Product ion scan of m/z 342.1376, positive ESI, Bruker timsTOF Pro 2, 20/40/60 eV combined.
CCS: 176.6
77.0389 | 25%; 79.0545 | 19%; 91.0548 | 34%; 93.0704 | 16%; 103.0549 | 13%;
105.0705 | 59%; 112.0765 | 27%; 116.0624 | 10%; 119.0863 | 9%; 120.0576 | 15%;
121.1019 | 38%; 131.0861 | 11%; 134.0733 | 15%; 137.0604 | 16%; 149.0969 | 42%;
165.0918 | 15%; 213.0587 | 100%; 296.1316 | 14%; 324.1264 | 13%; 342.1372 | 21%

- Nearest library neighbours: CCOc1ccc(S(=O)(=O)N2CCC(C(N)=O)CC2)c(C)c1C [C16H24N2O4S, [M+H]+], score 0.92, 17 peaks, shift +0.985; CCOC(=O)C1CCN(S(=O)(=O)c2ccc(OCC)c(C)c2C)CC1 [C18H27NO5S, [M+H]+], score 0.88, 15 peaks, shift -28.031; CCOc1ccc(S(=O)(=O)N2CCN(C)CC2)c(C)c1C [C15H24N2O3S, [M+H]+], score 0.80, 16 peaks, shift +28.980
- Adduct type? [M+H]+
- Formula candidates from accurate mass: C16H23NO5S (+1.8 ppm), C14H25F2NO2S2 (+2.5 ppm), C17H16FN5O2 (+4.5 ppm), C8H19F4N5O5 (-5.6 ppm); 53 CHNOPSFCl formulas within 10 ppm
- Elemental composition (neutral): C16H23NO5S
- Fragment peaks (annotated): 213.0587 C10H13O3S+, 149.0969 C10H13O+, 105.0705 C8H9+
- Which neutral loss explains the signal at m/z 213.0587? C6H11NO2
- Identify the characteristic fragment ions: 77.0389 = phenyl
- Degrees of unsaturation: 6
- What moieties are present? carboxylic acid, sulfonamide, benzene ring, piperidine
- Any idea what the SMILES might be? CCOc1ccc(S(=O)(=O)N2CCC(C(=O)O)CC2)c(C)c1C
- Give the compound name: 1-(4-ethoxy-2,3-dimethylbenzenesulfonyl)piperidine-4-carboxylic acid
